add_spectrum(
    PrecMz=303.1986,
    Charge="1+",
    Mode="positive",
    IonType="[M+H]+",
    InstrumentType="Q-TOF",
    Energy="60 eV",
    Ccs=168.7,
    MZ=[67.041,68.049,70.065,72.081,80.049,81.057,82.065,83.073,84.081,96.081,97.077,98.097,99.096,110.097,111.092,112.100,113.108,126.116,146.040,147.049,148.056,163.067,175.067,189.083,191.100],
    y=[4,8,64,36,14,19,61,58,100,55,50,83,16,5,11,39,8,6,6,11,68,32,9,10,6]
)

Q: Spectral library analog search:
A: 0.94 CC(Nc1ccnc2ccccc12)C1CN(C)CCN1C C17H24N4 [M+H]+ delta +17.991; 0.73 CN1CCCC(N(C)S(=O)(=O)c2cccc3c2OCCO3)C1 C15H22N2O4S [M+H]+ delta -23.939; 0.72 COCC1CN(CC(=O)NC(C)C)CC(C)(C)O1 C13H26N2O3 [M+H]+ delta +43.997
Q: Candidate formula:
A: C17H23FN4
Q: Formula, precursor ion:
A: C17H24FN4+
Q: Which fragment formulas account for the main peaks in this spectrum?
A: 148.056 C9H7FN+, 98.097 C6H12N+, 84.081 C5H10N+
Q: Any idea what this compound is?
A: N-[1-(1,4-dimethylpiperazin-2-yl)ethyl]-7-fluoroquinolin-4-amine
Q: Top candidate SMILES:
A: CC(Nc1ccnc2cc(F)ccc12)C1CN(C)CCN1C
